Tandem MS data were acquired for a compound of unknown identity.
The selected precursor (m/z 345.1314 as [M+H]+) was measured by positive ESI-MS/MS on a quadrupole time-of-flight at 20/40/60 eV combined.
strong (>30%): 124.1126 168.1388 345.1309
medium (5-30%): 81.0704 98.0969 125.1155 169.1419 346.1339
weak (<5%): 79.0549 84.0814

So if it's [M+H]+, the molecule itself is 345.1314 - 1.0073 = 344.1241 Da.
Formula: C15H24N2O3S2, +3.7 ppm, RDBE 5 (one of 76 candidates at 10 ppm).
Top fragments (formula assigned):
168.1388 C10H18NO+, loss of C5H7NO2S2
124.1126 C8H14N+, loss of C7H11NO3S2
98.0969 C6H12N+, loss of C9H13NO3S2
84.0814 C5H10N+, loss of C10H15NO3S2; tetrahydropyridinium (piperidine type)
81.0704 C6H9+, loss of C9H16N2O3S2
79.0549 C6H7+, loss of C9H18N2O3S2
Rough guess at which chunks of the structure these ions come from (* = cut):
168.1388 *C1CCN(C2CCOCC2)CC1
84.0814 *C1CCN(*)CC1
Pretty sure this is CN(C1CCN(C2CCOCC2)CC1)S(=O)(=O)c1cccs1 - formula checks out as C15H24N2O3S2.
